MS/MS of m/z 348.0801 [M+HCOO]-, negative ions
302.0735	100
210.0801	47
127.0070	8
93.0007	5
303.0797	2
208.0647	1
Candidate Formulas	C10H17N5O2S2 (-1.5 ppm), C12H18ClN3O2S (+3.5 ppm), C15H14FN3OS (-7.5 ppm); 53 CHNOPSFCl formulas within 10 ppm
Formula	C12H18ClN3O2S
Fragments	302.0735 C12H17ClN3O2S-, 210.0801 C10H13ClN3-, 93.0007 C2H5O2S-
Smiles	CCS(=O)(=O)N1CCC(Nc2ccc(Cl)cn2)CC1
Instrument	Bruker timsTOF Pro 2
Collision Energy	20/40/60 eV combined
Ccs	177.4
